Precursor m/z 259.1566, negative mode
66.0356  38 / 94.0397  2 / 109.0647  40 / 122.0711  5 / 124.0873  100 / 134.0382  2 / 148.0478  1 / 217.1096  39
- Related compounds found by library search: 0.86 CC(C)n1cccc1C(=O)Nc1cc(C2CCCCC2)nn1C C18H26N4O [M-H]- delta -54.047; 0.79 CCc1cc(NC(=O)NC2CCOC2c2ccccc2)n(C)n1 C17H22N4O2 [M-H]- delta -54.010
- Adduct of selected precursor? [M-H]-
- Possible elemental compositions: C14H20N4O (+0.6 ppm), C14H28S2 (+2.4 ppm), C12H25N2O2P (-5.7 ppm), C13H24O5 (+5.8 ppm), C13H25ClN2O (-6.4 ppm); 8 CHNOPSFCl formulas within 10 ppm
- Which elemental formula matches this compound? C14H20N4O
- Formula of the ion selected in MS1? C14H19N4O-
- Formula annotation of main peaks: 217.1096 C11H13N4O-; 124.0873 C6H10N3-; 122.0711 C6H8N3-; 66.0356 C4H4N-
- Which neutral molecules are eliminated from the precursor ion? C3H6 (propene) to 217.1096
- Identify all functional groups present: amide, pyrazole
- Deduced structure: CCc1cc(NC(=O)c2cccn2C(C)C)n(C)n1
- Which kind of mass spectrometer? Bruker timsTOF Pro 2
- Which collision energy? 40 eV
- CCS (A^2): 168.9
